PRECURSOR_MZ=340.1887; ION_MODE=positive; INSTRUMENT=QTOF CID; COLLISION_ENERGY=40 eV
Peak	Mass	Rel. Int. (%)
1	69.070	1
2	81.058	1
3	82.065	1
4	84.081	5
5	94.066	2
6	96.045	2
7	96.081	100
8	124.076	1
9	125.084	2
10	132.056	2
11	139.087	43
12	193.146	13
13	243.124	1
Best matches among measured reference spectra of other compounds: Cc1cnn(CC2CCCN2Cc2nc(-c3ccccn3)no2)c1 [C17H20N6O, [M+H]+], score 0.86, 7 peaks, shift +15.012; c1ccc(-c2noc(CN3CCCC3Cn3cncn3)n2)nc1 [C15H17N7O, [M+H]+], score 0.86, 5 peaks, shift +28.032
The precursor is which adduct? [M+H]+
What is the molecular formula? C17H21N7O
Formula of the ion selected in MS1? C17H22N7O+
Rings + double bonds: 11
Key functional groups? tertiary amine, pyridine, pyrrolidine
Putative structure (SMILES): C1CCC(Cn2nc(C)nc2C)N1Cc1nc(-c2ccccn2)no1
Structure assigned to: 2-[5-({2-[(3,5-dimethyl-1H-1,2,4-triazol-1-yl)methyl]pyrrolidin-1-yl}methyl)-1,2,4-oxadiazol-3-yl]pyridine
